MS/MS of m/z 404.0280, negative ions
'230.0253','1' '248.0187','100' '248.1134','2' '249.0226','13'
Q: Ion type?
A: [M-H]-
Q: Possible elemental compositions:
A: C18H13ClFN3O3S (+0.6 ppm), C10H14ClF6N3O3S (+1.0 ppm), C29H8ClN (+1.9 ppm), C22H13ClNO3P (+7.7 ppm), C8H16ClF4N5O3S2 (+8.3 ppm); 234 CHNOPSFCl formulas within 10 ppm
Q: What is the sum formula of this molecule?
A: C18H13ClFN3O3S
Q: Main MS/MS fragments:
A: 248.0187 C12H7FNO2S-
Q: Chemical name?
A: 2-chloro-5-[(4-fluorophenyl)sulfamoyl]-N-(pyridin-3-yl)benzamide
Q: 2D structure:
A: O=C(Nc1cccnc1)c1cc(S(=O)(=O)Nc2ccc(F)cc2)ccc1Cl
Q: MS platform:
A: Bruker timsTOF Pro 2
Q: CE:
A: 40 eV
Q: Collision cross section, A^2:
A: 186.3
